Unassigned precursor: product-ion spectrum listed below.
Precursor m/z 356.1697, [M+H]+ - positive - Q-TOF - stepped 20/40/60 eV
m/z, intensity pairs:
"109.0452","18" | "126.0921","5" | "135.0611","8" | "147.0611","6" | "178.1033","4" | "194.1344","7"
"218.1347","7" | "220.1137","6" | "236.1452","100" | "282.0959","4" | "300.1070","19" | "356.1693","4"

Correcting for [M+H]+, the parent compound comes out at 356.1697 - 1.0073 = 355.1624 Da.
48 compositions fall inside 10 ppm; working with C18H26FNO3S (+1.9 ppm; RDBE 6).
Annotated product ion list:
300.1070 C14H19FNO3S+, loss of butene (C4H8)
236.1452 C14H19FNO+, loss of C4H8O2S
220.1137 C13H15FNO+, loss of C5H12O2S
218.1347 C14H17FN+, loss of C4H10O3S
194.1344 C12H17FN+, loss of C6H10O3S
147.0611 C10H8F+, loss of C8H19NO3S
135.0611 C9H8F+, loss of C9H19NO3S
126.0921 C7H12NO+, loss of C11H15FO2S
109.0452 C7H6F+, loss of C11H21NO3S; fluorobenzyl
Identified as CC(C)(C)S(=O)(=O)CC(=O)N1CCC(Cc2cccc(F)c2)CC1 (molecular formula C18H26FNO3S).
